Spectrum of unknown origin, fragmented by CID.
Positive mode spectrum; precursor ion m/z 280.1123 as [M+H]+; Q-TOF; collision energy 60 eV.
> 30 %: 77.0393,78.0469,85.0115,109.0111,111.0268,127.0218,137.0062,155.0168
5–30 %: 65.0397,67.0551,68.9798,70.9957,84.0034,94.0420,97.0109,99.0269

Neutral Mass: 279.1041
Precursor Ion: C13H18N3O2S+
Fragments: 155.0168 C7H7O2S+, 127.0218 C6H7OS+, 109.0111 C6H5S+
Formula: C13H17N3O2S
Rdbe: 7
Groups: carboxylic acid, tertiary amine, thiophene, pyrazole
Smiles: OC(=O)c1cc(CN(C)CCn2cccn2)c(C)s1
